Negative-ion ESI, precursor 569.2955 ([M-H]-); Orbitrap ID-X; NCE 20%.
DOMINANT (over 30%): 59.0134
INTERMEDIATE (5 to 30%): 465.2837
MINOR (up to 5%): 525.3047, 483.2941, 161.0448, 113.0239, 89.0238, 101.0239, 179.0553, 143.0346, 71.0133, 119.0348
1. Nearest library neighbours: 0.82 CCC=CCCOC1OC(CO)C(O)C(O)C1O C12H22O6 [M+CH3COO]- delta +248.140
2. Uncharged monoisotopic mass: 570.3040
3. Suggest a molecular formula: C29H46O11
4. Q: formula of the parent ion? C29H45O11-
5. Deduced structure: O=C(CC(=O)O)OCC=C(C)CCC1C(=C)C(OC2OC(CO)C(O)C(O)C2O)CC2C(C)(C)C(O)CCC12C
